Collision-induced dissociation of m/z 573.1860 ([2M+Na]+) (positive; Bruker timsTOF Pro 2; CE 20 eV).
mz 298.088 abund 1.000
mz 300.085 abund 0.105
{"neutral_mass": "275.0980", "formula": "C15H17NO2S"}
